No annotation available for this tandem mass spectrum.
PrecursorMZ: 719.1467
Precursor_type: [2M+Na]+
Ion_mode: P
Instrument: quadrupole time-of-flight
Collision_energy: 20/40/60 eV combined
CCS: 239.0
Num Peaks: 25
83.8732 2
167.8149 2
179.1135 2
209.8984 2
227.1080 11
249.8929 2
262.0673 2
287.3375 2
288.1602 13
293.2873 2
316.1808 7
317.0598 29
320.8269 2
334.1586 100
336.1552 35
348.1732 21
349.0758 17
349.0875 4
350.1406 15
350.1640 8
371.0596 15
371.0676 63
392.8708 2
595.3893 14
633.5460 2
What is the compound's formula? C16H16N2O5S
Which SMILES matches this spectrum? COC(=O)c1ccsc1N1CCC(NC(=O)c2ccoc2C)C1=O
